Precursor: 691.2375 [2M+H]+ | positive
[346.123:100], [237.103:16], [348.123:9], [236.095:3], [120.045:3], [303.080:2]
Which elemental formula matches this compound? C17H19N3O3S. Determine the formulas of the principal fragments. 237.103 C15H13N2O+. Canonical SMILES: Cc1ccc(C(=O)N2CCc3ccc(S(=O)(=O)N(C)C)cc32)cn1. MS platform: Bruker timsTOF Pro 2. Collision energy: stepped 20/40/60 eV. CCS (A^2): 244.9.
